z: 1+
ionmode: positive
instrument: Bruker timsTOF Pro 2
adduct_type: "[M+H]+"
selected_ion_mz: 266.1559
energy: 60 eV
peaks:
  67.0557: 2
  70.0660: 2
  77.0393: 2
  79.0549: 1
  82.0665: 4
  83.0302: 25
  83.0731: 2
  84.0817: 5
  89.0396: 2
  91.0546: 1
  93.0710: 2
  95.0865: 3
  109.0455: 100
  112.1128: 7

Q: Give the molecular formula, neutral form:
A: C15H20FNO2
Q: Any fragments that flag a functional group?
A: 109.0455 = fluorobenzyl
Q: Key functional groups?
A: amide, alcohol, benzene ring, pyrrolidine, aryl fluoride
Q: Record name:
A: 1-[2-ethyl-2-(hydroxymethyl)pyrrolidin-1-yl]-2-(3-fluorophenyl)ethan-1-one
Q: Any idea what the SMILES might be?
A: CCC1(CO)CCCN1C(=O)Cc1cccc(F)c1
